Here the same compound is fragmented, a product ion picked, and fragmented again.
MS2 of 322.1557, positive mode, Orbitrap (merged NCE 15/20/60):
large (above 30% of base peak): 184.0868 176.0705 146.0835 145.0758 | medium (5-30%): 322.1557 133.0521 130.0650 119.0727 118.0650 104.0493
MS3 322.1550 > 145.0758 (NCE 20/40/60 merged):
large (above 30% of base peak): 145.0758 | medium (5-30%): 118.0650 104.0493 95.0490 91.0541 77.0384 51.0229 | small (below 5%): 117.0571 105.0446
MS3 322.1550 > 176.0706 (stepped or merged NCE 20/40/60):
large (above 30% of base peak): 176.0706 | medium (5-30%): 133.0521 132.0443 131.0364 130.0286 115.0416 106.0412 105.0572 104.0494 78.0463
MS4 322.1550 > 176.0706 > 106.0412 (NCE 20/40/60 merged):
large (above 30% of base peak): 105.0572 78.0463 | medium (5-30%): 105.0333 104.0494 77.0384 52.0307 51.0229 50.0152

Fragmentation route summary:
C19H20N3O2+ -(C10H11NO2)-> C9H9N2+
C19H20N3O2+ -(C9H10N2)-> C10H10NO2+ -(C3H4NO)-> C7H6O+
{"adduct": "[M+H]+", "formula": "C19H19N3O2", "smiles": "c1cccc(C2=NN(C(C#N)c3ccc(OC)c(OC)c3)CC2)c1", "name": "(3,4-dimethoxyphenyl)(3-phenyl-4,5-dihydro-1H-pyrazol-1-yl)acetonitrile"}
